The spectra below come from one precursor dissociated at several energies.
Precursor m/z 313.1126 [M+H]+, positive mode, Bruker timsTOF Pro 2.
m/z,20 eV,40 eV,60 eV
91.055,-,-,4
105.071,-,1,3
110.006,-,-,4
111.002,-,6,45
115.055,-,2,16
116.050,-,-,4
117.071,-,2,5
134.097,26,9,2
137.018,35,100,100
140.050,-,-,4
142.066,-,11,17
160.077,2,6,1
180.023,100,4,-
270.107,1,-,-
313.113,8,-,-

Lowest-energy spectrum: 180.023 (C7H6N3OS+) on top. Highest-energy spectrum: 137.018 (C6H5N2S+) on top.
What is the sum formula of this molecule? C16H16N4OS. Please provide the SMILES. O=C(NCc1cn2ccsc2n1)N1CCc2ccccc2C1.
